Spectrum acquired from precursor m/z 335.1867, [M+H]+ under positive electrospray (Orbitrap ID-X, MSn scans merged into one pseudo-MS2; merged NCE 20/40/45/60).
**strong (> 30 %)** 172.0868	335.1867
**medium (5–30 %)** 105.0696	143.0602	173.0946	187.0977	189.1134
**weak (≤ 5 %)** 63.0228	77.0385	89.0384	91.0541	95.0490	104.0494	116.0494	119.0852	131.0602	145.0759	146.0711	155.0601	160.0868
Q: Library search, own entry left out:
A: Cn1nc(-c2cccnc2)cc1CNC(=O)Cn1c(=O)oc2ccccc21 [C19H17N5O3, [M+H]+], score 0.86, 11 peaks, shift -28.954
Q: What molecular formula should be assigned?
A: C20H22N4O
Q: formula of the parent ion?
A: C20H23N4O+
Q: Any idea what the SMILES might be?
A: Cc1ccccc1CCC(=O)NCc1ccc(-c2cnn(C)c2)nc1
